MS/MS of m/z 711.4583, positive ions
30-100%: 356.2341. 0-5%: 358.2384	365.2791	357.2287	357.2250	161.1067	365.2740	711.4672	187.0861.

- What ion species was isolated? [2M+H]+
- Molecular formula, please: C21H29N3O2
- Rings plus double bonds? 9
- Suggested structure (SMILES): O=C(NCCc1cccc2[nH]ccc12)NC1CCC2(CCOCC2)CC1
- Instrument: Bruker timsTOF Pro 2
- Which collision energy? 20 eV
- Collision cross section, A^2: 279.3
